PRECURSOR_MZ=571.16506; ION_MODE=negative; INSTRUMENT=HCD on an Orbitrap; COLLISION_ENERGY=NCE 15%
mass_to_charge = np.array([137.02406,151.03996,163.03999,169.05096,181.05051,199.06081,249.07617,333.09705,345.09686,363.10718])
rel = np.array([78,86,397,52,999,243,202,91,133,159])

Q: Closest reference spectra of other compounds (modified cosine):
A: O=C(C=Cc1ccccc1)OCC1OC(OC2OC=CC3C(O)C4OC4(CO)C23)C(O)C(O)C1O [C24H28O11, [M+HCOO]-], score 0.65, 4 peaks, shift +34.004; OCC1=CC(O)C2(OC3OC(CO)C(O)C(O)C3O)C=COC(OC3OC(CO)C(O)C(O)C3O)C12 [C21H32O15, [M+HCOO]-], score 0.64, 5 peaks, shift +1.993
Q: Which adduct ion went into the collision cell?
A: [M+HCOO]-
Q: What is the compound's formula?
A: C24H30O13
Q: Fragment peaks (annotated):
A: 363.10718 C18H19O8-; 249.07617 C13H13O5-; 199.06081 C9H11O5-; 181.05051 C9H9O4-; 163.03999 C9H7O3-
Q: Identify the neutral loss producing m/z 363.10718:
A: C7H12O7
Q: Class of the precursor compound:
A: Tannins / Hydrolyzable tannins
Q: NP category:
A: Terpenoids / Monoterpenoids / Iridoids monoterpenoids
Q: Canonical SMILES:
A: COc1ccc(C(=O)OC2C3C=COC(OC4OC(CO)C(O)C(O)C4O)C3C3(CO)OC23)cc1OC
Q: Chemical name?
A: 6-O-Veratroylcatalpol
Q: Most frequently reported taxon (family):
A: Plantaginaceae
